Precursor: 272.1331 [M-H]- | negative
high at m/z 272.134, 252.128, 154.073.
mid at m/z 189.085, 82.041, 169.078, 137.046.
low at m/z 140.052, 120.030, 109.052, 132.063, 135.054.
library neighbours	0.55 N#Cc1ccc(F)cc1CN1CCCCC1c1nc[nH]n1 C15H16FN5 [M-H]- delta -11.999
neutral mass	273.1401
candidate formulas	C11H17F2N5O (+1.0 ppm), C10H22ClF2N3O (-5.7 ppm), C11H20FN5S (-7.2 ppm); 9 CHNOPSFCl formulas within 10 ppm
formula	C11H17F2N5O
fragments	252.128 C11H15FN5O-; 189.085 C8H11F2N2O-; 154.073 C5H8N5O-
rdbe	5
smiles	Cn1nncc1CNC(=O)NC1CCC(F)(F)CC1
instrument	Bruker timsTOF Pro 2
collision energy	20/40/60 eV combined
ccs	163.1
